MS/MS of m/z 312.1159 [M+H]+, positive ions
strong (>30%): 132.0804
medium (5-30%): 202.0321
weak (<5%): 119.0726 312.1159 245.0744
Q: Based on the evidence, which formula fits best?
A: C17H17N3OS
Q: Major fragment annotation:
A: 132.0804 C9H10N+; 119.0726 C8H9N+
Q: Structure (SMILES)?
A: Cc1sc(NC(=O)CN2CCc3ccccc32)c(C#N)c1C
Q: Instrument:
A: Orbitrap ID-X
Q: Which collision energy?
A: NCE 30
